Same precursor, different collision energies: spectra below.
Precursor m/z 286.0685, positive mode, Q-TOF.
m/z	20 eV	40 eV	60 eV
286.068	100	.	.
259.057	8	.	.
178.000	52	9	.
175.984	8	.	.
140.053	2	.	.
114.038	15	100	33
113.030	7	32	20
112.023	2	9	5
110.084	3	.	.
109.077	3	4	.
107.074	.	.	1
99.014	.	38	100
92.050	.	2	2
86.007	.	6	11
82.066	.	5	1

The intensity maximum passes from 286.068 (C11H16N3O2S2+) at low energy to 99.014 (C4H5NS+) at high energy.
Q: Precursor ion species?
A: [M+H]+
Q: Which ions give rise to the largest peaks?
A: 178.000 C5H8NO2S2+, 114.038 C5H8NS+, 113.030 C5H7NS+, 99.014 C4H5NS+, 86.007 C3H4NS+
Q: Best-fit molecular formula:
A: C11H15N3O2S2
Q: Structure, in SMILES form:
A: c1nc(CC)sc1S(=O)(=O)NC1(C#N)CC1(C)C
